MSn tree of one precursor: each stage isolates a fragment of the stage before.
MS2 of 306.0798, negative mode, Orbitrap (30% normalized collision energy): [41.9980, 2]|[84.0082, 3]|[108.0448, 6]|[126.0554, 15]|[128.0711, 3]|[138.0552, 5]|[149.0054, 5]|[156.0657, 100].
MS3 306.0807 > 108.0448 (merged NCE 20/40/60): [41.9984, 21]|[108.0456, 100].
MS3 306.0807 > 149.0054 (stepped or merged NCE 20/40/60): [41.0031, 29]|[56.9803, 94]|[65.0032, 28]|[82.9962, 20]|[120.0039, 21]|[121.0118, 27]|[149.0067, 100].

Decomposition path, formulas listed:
C15H16NO4S- -(C9H10O3S)-> C6H6NO-
{"adduct": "[M-H]-", "formula": "C15H17NO4S", "smiles": "O=C(NCC(O)c1ccc(-c2cccs2)o1)C1CCOC1"}
